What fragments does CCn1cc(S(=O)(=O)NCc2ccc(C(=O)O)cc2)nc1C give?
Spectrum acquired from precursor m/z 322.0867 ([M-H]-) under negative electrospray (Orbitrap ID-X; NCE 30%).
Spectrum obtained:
{"msms": [[81.0453,13],[125.0715,41],[145.0072,47],[173.0385,39],[186.1031,13],[214.1344,44],[250.0650,100],[322.0863,52]]}
